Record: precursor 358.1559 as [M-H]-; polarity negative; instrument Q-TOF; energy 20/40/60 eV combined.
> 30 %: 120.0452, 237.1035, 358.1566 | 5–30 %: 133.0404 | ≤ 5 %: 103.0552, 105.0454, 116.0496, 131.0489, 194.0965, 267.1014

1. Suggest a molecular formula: C22H21N3O2
2. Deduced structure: O=C(NCc1ccccn1)C(Cc1ccccc1)NC(=O)c1ccccc1
3. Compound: 3-phenyl-2-(phenylformamido)-N-[(pyridin-2-yl)methyl]propanamide
